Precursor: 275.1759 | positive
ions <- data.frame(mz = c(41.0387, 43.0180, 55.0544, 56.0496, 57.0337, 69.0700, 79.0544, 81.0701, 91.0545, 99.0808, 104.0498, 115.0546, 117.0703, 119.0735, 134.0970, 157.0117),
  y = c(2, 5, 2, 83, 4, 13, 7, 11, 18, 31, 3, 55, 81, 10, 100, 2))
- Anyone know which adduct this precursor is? [M+H]+
- Formulas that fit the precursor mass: C9H22N8S (-0.7 ppm), C16H22N2O2 (+1.8 ppm), C13H23FN2O3 (-2.4 ppm); 6 CHNOPSFCl formulas within 5 ppm
- Identify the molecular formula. C16H22N2O2
- Which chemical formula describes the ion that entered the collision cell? C16H23N2O2+
- Fragmentation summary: 134.0970 C9H12N+; 117.0703 C9H9+; 56.0496 C3H6N+
- Present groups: urea, benzene ring
- Structure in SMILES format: O=C(NCC1CCOCC1)NC1(c2ccccc2)CC1
- MS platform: Orbitrap ID-X
- Collision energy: NCE 60%
